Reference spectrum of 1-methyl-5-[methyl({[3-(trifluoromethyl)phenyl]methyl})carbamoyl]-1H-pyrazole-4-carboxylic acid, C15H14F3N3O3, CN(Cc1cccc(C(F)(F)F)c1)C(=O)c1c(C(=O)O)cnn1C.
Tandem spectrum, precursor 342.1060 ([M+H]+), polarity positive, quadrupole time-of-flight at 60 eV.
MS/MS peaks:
major (30-100%): 159.0423 [C8H6F3+],109.0451 [C7H6F+]. moderate (5-30%): 119.0295 [C8H4F+],137.0393,139.0368. minor (0-5%): 83.0301,91.0541 [C7H7+],160.0520,137.0293.
